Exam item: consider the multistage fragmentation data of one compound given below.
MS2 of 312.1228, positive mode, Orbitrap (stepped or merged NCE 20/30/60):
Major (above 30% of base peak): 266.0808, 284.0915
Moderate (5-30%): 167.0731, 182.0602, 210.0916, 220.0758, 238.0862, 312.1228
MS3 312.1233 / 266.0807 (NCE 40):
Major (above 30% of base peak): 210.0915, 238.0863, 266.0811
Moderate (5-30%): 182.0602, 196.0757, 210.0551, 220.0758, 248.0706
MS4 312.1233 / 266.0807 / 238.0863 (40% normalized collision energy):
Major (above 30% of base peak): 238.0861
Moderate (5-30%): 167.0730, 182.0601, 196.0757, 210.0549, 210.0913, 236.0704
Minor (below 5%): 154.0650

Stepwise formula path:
C18H18NO4+, minus C2H6O gives C16H12NO3+, minus CO gives C15H12NO2+
Question: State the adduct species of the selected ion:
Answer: [M+H]+
Question: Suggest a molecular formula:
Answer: C18H17NO4
Question: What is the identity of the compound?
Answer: ethyl 2,5-dioxo-1-phenyl-1,2,5,6,7,8-hexahydro-3-quinolinecarboxylate
Question: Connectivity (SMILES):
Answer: CCOC(=O)c1cc2c(n(-c3ccccc3)c1=O)CCCC2=O
